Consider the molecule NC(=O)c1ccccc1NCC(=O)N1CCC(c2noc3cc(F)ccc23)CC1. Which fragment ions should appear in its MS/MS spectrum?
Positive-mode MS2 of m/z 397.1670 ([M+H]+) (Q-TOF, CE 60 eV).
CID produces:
- Big peaks (> 30 %): 132.0449 [C8H6NO+]
- Mid-size peaks (5–30 %): 77.0394 105.0341 134.0604 [C8H8NO+] 104.0502 190.0667 [C11H9FNO+] 106.0657 116.0499 [C8H6N+]
- Small peaks (≤ 5 %): 82.0658 [C5H8N+] 91.0548 233.1091 [C13H14FN2O+] 96.0811 [C6H10N+]
